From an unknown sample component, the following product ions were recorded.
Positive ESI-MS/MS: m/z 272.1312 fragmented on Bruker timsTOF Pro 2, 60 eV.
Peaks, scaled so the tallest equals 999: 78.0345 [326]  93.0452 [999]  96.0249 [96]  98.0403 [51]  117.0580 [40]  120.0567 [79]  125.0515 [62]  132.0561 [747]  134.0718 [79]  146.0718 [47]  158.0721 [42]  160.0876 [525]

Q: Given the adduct [M+H]+, what is the neutral mass? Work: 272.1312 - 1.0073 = 271.1239 Da.
17 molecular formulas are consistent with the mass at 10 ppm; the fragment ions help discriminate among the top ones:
C11H15F2N5O -2.0 ppm, 96%
C14H14FN5 +2.2 ppm, 97%
C9H17N7OS +8.8 ppm, 89%
The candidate C14H14FN5 wins on explained fragment intensity; error +2.2 ppm, RDBE 10.
Diagnostic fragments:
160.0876 C9H10N3+, loss of C5H5FN2
132.0561 C7H6N3+, loss of C7H9FN2
96.0249 C5H3FN+, loss of C9H12N4
93.0452 C5H5N2+, loss of C9H10FN3
78.0345 C5H4N+, loss of C9H11FN4
Interpreted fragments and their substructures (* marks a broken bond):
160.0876 *CCCc1nnc2ccccn12
132.0561 *Cc1nnc2ccccn12
96.0249 *c1ncccc1F
93.0452 *Nc1ncccc1*
The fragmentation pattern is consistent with c1cccn2c(CCCNc3ncccc3F)nnc12, formula C14H14FN5.
